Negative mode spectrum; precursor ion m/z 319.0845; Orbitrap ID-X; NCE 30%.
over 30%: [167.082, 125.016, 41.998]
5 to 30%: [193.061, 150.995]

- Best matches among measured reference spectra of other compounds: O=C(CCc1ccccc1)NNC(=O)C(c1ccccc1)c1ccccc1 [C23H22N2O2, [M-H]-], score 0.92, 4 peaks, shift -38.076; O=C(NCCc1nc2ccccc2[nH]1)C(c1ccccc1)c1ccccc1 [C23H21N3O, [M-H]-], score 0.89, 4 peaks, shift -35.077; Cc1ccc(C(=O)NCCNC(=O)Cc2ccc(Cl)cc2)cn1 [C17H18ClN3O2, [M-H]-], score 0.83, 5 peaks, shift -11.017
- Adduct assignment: [M-H]-
- Predicted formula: C16H17ClN2O3
- What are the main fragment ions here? 193.061 C9H9N2O3-; 167.082 C8H11N2O2-; 150.995 C8H4ClO-; 125.016 C7H6Cl-; 41.998 CNO-
- Predicted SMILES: C(C(=O)NCCCNC(=O)c1ccco1)c1ccc(Cl)cc1
